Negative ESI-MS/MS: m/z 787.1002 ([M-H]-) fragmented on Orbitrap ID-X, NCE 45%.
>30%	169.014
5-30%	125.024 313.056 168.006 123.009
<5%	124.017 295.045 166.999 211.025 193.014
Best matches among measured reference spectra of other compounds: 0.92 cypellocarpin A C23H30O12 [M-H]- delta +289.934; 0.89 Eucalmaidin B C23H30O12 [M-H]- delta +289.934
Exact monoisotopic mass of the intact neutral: 788.1072
Which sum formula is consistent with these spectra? C34H28O22
Fragment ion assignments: 211.025 C9H7O6-; 169.014 C7H5O5-; 168.006 C7H4O5-; 166.999 C7H3O5-; 125.024 C6H5O3-; 124.017 C6H4O3-; 123.009 C6H3O3-
Calc. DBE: 21
State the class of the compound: Phenylpropanoids and polyketides > Tannins
Annotated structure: Oc1cc(C(=O)OCC2OC(OC(=O)c3cc(O)c(O)c(O)c3)C(O)C(OC(=O)c3cc(O)c(O)c(O)c3)C2OC(=O)c2cc(O)c(O)c(O)c2)cc(O)c1O
So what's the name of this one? 1,3,4,6-Tetragalloylglucose
Which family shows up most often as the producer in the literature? Euphorbiaceae
